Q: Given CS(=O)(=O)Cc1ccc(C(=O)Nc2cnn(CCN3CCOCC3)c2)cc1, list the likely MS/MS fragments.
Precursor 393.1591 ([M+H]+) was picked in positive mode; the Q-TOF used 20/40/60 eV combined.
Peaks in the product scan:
#Mass,int
70.0658,0.06
84.0813,0.05
114.0918,1.00
314.1737,0.04
393.1598,0.86
